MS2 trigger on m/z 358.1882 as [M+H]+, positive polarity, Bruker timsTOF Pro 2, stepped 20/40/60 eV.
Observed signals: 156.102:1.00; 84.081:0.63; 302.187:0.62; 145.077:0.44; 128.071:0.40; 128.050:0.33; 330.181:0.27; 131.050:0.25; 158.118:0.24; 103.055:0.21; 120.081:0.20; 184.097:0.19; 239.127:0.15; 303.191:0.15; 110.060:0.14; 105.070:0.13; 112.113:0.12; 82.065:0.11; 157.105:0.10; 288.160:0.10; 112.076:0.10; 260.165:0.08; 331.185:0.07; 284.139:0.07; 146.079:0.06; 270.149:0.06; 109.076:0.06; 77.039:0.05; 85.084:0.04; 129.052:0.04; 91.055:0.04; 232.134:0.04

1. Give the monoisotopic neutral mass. 357.1801
2. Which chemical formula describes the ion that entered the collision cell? C18H24N5O3+
3. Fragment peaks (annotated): 156.102 C8H14NO2+, 128.071 C6H10NO2+, 84.081 C5H10N+
4. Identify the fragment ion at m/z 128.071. C6H10NO2+
5. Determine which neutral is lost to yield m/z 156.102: C10H10N4O
6. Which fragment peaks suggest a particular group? 84.081 = tetrahydropyridinium (piperidine type)
7. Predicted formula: C18H23N5O3
8. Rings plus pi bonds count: 10
9. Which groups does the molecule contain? ester, amide, benzene ring, piperidine
10. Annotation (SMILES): CCOC(=O)C1CCCN(C(=O)C(Cc2ccccc2)n2cnnn2)C1
